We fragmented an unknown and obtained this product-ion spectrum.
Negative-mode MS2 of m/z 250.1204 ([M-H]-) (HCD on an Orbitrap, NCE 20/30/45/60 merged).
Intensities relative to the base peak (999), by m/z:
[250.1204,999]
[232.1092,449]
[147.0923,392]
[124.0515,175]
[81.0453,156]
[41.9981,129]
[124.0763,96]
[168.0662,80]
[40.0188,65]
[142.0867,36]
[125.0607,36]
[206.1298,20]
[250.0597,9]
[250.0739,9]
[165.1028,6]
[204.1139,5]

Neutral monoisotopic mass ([M-H]-): 250.1204 + 1.0073 = 251.1277 Da
Got 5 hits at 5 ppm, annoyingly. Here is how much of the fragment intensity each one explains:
C9H18FN3O4 -1.8 ppm, 60%
C12H17N3O3 +2.7 ppm, 100%
C10H22NO4P -3.9 ppm, 49%
C12H17N3O3 accounts for the largest share of fragment intensity and is selected (+2.7 ppm, RDBE 6).
Taking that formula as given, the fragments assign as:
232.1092 C12H14N3O2-, loss of water (H2O)
168.0662 C8H10NO3-, loss of C4H6N2
124.0763 C7H10NO-, loss of C5H6N2O2
124.0515 C5H6N3O-, loss of C7H10O2
81.0453 C4H5N2-, loss of C8H11NO3
41.9981 CNO-, loss of C11H16N2O2; cyanate
40.0188 C2H2N-, loss of C10H14N2O3
In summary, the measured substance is n1[nH]c(C)cc1C(=O)NC1CCC(C(=O)O)CC1, of composition C12H17N3O3.
